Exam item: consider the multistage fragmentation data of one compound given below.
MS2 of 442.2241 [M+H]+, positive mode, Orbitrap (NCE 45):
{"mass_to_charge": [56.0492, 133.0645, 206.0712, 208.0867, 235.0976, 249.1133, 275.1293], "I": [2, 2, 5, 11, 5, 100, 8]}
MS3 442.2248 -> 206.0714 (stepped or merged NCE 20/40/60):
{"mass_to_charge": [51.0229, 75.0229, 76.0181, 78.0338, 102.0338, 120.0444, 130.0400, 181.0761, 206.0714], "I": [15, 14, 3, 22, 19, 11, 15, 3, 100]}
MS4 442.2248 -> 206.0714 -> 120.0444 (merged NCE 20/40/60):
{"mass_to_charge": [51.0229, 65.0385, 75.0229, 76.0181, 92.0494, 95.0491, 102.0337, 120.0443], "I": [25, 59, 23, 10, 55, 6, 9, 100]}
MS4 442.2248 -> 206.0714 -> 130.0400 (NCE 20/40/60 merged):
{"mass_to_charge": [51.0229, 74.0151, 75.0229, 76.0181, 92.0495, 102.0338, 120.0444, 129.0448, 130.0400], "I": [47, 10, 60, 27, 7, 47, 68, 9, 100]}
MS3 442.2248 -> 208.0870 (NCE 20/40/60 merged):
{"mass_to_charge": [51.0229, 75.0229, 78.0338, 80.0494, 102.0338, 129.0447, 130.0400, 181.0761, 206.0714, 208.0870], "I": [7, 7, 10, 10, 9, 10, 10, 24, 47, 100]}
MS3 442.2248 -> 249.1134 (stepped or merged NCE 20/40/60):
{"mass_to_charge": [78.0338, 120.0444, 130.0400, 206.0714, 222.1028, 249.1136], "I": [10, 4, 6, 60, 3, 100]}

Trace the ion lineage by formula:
C26H28N5O2+ -(C13H20N2O2)-> C13H8N3+
C26H28N5O2+ -(C13H18N2O2)-> C13H10N3+
C26H28N5O2+ -(C11H15NO2)-> C15H13N4+
- So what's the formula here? C26H27N5O2
- SMILES: n1cccc(-c2nc(N3CCN(CC(O)COc4ccccc4)CC3)c3ccccc3n2)c1
